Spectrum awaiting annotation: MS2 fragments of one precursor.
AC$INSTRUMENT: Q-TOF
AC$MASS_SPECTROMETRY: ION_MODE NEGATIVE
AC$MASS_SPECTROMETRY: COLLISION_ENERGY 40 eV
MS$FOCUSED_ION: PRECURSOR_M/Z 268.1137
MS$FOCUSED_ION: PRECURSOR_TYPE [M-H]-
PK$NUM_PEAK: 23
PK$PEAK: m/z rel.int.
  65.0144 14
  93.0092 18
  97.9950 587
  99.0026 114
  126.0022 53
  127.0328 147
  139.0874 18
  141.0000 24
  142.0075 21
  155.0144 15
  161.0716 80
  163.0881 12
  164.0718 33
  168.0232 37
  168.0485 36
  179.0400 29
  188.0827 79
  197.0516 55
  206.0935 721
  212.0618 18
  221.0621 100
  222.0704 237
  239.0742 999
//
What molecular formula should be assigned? C12H19N3O2S
Structure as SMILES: CCNc1ncc(C(=O)NC2CCCCC2O)s1
